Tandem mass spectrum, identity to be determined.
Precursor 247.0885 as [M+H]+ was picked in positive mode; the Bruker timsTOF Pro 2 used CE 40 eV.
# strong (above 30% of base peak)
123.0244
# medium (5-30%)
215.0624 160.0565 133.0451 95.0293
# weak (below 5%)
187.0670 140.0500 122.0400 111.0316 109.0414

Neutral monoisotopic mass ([M+H]+): 247.0885 - 1.0073 = 246.0812 Da
With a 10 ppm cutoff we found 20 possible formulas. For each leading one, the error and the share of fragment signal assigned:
C10H12F2N2O3 -1.5 ppm, 90%
C13H11FN2O2 +3.1 ppm, 100%
C6H8F2N8O +9.4 ppm, 92%
C13H11FN2O2 accounts for the largest share of fragment intensity and is selected (+3.1 ppm, RDBE 9).
Subformula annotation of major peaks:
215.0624 C12H8FN2O+, loss of methanol (CH4O)
123.0244 C7H4FO+, loss of C6H8N2O
122.0400 C7H5FN+, loss of C6H7NO2
95.0293 C6H4F+, loss of C7H8N2O2
Structural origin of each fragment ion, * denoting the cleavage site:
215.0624 *c1ccc(NC(=O)c2ccccc2F)cn1
123.0244 *C(=O)c1ccccc1F
95.0293 *c1ccccc1F
So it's COc1ccc(NC(=O)c2ccccc2F)cn1, which fits C13H11FN2O2.
